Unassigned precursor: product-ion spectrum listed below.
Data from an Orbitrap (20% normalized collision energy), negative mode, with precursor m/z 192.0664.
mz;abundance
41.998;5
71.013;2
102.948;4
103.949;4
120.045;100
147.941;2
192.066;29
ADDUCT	[M-H]-
NEUTRAL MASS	193.0739
PRECURSOR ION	C10H10NO3-
FRAGMENTS	120.045 C7H6NO-, 41.998 CNO-
DIAGNOSTIC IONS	41.998 = cyanate
FORMULA	C10H11NO3
GROUPS	carboxylic acid; amide; benzene ring
SMILES	O=C(O)CCNC(=O)c1ccccc1
NAME	Betamipron
